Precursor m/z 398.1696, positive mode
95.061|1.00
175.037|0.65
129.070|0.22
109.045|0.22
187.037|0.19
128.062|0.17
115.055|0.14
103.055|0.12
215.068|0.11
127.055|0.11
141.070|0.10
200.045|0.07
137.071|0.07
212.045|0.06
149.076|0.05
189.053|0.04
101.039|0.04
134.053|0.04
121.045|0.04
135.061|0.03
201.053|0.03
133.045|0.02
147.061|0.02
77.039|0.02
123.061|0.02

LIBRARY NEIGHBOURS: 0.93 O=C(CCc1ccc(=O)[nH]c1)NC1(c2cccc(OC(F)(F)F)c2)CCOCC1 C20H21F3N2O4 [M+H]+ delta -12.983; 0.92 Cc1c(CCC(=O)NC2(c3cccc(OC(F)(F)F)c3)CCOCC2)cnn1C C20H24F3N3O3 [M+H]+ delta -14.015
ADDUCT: [M+H]+
NEUTRAL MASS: 397.1613
CANDIDATE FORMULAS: C11H24ClF4N7O2 (+1.8 ppm), C19H22F3N3O3 (+2.5 ppm), C16H29ClFN3O3S (+5.3 ppm); 110 CHNOPSFCl formulas within 10 ppm
FORMULA: C19H22F3N3O3
FRAGMENTS: 215.068 C11H10F3O+; 187.037 C9H6F3O+; 175.037 C8H6F3O+; 129.070 C10H9+; 95.061 C5H7N2+
SMILES: Cn1cc(CCC(=O)NC2(c3cccc(OC(F)(F)F)c3)CCOCC2)cn1
INSTRUMENT: Bruker timsTOF Pro 2
COLLISION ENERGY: 60 eV
CCS: 185.1
